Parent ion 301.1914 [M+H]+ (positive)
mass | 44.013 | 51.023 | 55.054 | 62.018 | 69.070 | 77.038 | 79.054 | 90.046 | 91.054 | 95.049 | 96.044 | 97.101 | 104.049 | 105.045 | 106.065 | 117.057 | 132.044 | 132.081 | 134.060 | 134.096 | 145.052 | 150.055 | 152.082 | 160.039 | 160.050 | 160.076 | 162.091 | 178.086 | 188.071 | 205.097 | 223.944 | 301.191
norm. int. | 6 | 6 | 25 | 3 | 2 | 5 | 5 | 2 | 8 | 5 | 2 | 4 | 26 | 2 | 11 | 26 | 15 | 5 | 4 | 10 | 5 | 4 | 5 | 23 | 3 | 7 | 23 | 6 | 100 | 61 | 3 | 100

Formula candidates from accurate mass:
C10H26ClFN6O (+0.2 ppm), C18H24N2O2 (+1.2 ppm), C8H22F2N8O2 (+2.5 ppm), C13H25ClN6 (+4.0 ppm); 12 CHNOPSFCl formulas within 5 ppm
Determine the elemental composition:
C18H24N2O2
Annotated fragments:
205.097 C11H13N2O2+; 188.071 C11H10NO2+; 104.049 C7H6N+
Determine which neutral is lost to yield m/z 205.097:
C7H12
Can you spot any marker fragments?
91.054 = benzyl/tropylium
Annotated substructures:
amide; lactam; benzene ring
Top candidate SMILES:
CCN1C(=O)Cc2cc(C(=O)NC3CCCCCC3)ccc21
Structure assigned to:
N-CYCLOHEPTYL-1-ETHYL-2-OXO-2,3-DIHYDRO-1H-INDOLE-5-CARBOXAMIDE
Which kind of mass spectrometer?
Orbitrap ID-X, MSn scans merged into one pseudo-MS2
Energy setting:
NCE 20/30/40/60 merged
